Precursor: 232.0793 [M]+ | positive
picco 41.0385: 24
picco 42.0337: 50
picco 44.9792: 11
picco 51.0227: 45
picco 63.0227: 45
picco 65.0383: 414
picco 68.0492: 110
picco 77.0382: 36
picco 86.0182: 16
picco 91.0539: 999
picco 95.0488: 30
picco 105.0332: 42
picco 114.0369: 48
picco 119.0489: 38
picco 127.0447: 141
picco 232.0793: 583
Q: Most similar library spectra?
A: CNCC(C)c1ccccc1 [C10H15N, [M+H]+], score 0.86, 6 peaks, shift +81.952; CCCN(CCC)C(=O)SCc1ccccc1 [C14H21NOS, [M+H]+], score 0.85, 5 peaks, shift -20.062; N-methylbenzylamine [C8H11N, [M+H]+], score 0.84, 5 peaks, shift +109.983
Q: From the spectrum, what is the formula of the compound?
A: C13H14NOS+
Q: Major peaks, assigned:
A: 127.0447 C6H9NS+, 119.0489 C8H7O+, 114.0369 C5H8NS+, 105.0332 C7H5O+, 91.0539 C7H7+, 77.0382 C6H5+
Q: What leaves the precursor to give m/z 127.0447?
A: C7H5O
Q: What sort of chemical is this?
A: Organic oxygen compounds > Organooxygen compounds > Carbonyl compounds
Q: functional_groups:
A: ketone; benzene ring; thiazole
Q: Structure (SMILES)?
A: Cc1sc[n+](CC(=O)c2ccccc2)c1C
Q: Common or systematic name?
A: Alagebrium
Q: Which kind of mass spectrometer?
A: Orbitrap ID-X, MSn scans merged into one pseudo-MS2
Q: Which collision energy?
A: stepped or merged NCE 20/40/45/60
